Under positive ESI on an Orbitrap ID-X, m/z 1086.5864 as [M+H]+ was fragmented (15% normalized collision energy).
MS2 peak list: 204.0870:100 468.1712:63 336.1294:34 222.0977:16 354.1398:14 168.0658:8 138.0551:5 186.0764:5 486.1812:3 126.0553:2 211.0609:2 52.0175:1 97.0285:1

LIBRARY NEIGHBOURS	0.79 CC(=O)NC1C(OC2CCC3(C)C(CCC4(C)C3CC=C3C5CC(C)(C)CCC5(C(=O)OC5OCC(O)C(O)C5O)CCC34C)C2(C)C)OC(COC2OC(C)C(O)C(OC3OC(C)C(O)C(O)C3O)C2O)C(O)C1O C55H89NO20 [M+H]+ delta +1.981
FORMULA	C54H87NO21
SMILES	CC(=O)NC1C(OC2CCC3(C)C(CCC4(C)C3CC=C3C5CC(C)(C)CCC5(C(=O)OC5OC(CO)C(O)C(O)C5O)CCC34C)C2(C)C)OC(COC2OCC(O)C(O)C2OC2OCC(O)C(O)C2O)C(O)C1O
